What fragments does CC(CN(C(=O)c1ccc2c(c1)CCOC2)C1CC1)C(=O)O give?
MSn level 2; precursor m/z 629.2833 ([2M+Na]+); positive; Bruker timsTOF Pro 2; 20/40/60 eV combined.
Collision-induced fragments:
mass,INTENSITY (%)
98.0940,7
126.0924,10
148.0771,7
161.0585,28
326.1346,100
CCS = 243.4
